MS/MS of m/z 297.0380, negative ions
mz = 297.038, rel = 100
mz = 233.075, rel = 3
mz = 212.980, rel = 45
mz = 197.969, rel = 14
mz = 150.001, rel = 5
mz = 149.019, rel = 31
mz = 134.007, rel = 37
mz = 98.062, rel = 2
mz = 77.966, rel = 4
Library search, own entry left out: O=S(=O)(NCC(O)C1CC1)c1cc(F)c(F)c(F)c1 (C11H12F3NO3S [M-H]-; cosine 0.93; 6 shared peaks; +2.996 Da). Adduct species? [M-H]-. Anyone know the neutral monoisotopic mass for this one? 298.0446. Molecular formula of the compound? C12H14N2O3S2. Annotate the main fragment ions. 212.980 C7H5N2O2S2-; 197.969 C7H4NO2S2-; 134.007 C7H4NS-; 77.966 NO2S-. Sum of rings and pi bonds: 7. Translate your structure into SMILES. O=S(=O)(NC1CCCC1O)c1cnc2ccsc2c1. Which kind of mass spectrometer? Bruker timsTOF Pro 2. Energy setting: 20/40/60 eV combined. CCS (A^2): 165.3.
